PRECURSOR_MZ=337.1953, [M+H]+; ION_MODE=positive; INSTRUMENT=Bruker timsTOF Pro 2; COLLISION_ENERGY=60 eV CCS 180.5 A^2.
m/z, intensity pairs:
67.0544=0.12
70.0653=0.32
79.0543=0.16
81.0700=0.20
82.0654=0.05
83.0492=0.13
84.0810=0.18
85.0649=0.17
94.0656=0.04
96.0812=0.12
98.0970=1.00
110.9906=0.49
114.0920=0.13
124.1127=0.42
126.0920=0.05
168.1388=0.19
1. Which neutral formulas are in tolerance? C18H28N2O2S (+2.6 ppm), C20H26F2O2 (-6.1 ppm), C15H32N2O2S2 (-7.4 ppm); 32 CHNOPSFCl formulas within 10 ppm
2. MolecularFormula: C18H28N2O2S
3. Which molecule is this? N-{1-[(oxolan-2-yl)methyl]piperidin-4-yl}-N-propylthiophene-2-carboxamide
4. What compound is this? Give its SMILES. CCCN(C(=O)c1cccs1)C1CCN(CC2CCCO2)CC1
